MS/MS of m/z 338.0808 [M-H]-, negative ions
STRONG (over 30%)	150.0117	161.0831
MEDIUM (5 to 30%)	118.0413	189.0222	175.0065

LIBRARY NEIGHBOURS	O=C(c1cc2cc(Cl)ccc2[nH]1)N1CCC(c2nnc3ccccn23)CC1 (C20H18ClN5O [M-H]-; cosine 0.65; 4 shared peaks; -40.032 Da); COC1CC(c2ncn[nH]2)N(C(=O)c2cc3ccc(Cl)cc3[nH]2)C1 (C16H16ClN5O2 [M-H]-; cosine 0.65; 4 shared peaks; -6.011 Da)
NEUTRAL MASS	339.0887
CANDIDATE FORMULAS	C17H14ClN5O (-1.8 ppm), C9H16Cl2FN9 (-2.7 ppm), C7H14F5N7OS (-5.9 ppm), C10H17N3O10 (-9.8 ppm); 83 CHNOPSFCl formulas within 10 ppm
FORMULA	C17H14ClN5O
PRECURSOR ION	C17H13ClN5O-
FRAGMENTS	161.0831 C8H9N4-, 150.0117 C8H5ClN-, 118.0413 C6H4N3-
SMILES	[nH]1cc(C(=O)NCCNc2ncccc2C#N)c2ccc(Cl)cc12
NAME	6-chloro-N-{2-[(3-cyanopyridin-2-yl)amino]ethyl}-1H-indole-3-carboxamide
INSTRUMENT	Bruker timsTOF Pro 2
COLLISION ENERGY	40 eV
CCS	185.0
